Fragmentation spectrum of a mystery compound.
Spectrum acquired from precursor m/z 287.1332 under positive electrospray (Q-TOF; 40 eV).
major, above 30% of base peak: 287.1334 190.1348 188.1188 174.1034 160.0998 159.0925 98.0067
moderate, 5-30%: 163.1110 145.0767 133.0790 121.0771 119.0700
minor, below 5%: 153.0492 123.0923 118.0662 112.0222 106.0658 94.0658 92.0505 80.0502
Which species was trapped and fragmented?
[M+H]+
Assigned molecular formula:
C15H18N4S
Structure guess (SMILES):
C1(c2cc(N(C)Cc3ccns3)nc(C3CC3)n2)CC1
